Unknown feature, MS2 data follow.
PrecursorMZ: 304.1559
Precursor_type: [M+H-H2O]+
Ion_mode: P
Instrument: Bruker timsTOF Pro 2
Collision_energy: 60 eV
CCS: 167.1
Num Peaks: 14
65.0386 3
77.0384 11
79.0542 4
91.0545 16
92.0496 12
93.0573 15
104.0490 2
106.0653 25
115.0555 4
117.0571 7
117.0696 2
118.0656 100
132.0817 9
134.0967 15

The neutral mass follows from [M+H-H2O]+ as 304.1559 + 17.0033 = 321.1592 Da.
27 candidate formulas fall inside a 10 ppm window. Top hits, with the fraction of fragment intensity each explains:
C18H19N5O +0.7 ppm, 100%
C15H20FN5O2 -2.8 ppm, 100%
C16H24N3O2P -4.4 ppm, 100%
C17H23NO5 +4.9 ppm, 100%
The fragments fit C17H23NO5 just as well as C18H19N5O, but the true formula is C18H19N5O (+0.7 ppm, RDBE 12).
Explaining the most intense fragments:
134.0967 C9H12N+, loss of C9H6N4
118.0656 C8H8N+, loss of C10H10N4
106.0653 C7H8N+, loss of C11H10N4
93.0573 C6H7N+, loss of C12H11N4
91.0545 C7H7+, loss of C11H11N5
Fragment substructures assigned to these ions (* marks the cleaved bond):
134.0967 *C(C)CNc1ccccc1
118.0656 *C(*)CNc1ccccc1
106.0653 *CNc1ccccc1
93.0573 *Nc1ccccc1
Result: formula C18H19N5O, SMILES N(C(=O)c1cc(-n2cccn2)ccn1)C(C)CNc1ccccc1
